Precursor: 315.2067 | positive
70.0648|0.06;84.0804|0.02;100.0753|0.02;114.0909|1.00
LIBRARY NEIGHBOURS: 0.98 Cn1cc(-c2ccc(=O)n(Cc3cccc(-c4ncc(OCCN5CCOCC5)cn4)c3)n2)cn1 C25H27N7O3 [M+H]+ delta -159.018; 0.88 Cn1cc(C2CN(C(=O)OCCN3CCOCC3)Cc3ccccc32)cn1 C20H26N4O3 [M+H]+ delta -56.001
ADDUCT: [M+H]+
NEUTRAL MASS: 314.1994
CANDIDATE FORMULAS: C19H26N2O2 (0.0 ppm), C16H30ClF3 (+1.9 ppm), C14H26F4N2O (+4.1 ppm); 11 CHNOPSFCl formulas within 5 ppm
FORMULA: C19H26N2O2
FRAGMENTS: 114.0909 C6H12NO+, 70.0648 C4H8N+
DIAGNOSTIC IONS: 100.0753 = methylene-morpholinium
GROUPS: amide, tertiary amine, benzene ring, morpholine
SMILES: C1CN(C(C)C(=O)Nc2c3c(cc4c2CCC4)CCC3)CCO1
INSTRUMENT: Orbitrap ID-X
COLLISION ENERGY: NCE 60
